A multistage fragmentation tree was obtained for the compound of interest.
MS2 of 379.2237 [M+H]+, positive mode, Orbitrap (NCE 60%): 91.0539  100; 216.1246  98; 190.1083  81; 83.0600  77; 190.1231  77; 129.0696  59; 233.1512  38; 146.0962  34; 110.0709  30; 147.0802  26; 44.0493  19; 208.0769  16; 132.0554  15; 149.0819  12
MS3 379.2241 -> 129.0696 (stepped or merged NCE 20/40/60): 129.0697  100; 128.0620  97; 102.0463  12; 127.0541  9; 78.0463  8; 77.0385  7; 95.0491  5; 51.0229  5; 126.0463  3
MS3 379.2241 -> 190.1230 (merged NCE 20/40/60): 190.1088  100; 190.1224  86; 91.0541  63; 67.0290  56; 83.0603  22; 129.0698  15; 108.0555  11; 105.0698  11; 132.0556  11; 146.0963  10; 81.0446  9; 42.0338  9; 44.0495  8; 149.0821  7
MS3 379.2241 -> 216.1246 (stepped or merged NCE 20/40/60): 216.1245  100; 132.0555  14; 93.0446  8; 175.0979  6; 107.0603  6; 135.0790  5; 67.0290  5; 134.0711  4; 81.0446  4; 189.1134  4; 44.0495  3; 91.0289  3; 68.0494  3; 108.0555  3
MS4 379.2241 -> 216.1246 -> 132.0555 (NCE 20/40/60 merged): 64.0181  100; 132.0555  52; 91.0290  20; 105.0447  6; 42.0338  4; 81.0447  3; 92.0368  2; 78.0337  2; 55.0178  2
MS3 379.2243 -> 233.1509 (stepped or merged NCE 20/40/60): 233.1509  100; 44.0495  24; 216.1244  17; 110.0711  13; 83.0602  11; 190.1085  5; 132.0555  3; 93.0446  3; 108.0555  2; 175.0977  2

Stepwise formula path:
C21H27N6O+ -(C11H18N6O)-> C10H9+
C21H27N6O+ -(C9H11N5)-> C12H16NO+
C21H27N6O+ -(C10H13NO)-> C11H14N5+ -(C4H8N2)-> C7H6N3+
C21H27N6O+ -(C10H10O)-> C11H17N6+
- what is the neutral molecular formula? C21H26N6O
- Proposed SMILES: Cc1nc(NCCNC(=O)CCCc2ccccc2)cc(-n2ccnc2C)n1
